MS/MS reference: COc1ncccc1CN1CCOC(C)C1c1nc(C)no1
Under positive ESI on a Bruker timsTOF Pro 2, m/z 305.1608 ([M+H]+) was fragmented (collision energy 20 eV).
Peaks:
92.0503:4 122.0609:32 221.1295:100
CCS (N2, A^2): 163.7
